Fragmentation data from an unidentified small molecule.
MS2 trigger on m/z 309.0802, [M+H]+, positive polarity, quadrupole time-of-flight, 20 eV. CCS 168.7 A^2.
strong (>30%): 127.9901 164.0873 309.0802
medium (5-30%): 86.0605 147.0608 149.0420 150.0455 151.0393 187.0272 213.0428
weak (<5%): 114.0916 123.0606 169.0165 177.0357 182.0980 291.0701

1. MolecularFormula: C15H14ClFN2O2
2. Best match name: 1-(4-chloro-1H-pyrrole-2-carbonyl)-5-(4-fluorophenyl)pyrrolidin-3-ol
3. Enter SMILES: O=C(c1cc(Cl)c[nH]1)N1CC(O)CC1c1ccc(F)cc1
